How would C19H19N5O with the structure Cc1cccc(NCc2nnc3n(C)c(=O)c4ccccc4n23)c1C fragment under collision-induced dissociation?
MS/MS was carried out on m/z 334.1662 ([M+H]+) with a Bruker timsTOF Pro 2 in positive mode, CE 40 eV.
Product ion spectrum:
82.029;4%,
105.070;5% C8H9+,
116.050;16% C8H6N+,
130.029;11%,
130.066;5%,
132.044;3%,
134.097;100% C9H12N+,
144.045;68%,
155.061;6%,
157.076;3%,
158.060;5%,
167.061;3%,
184.063;4% C9H6N5+,
185.072;26%,
201.078;69% C10H9N4O+,
213.077;92% C11H9N4O+
Collision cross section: 182.9
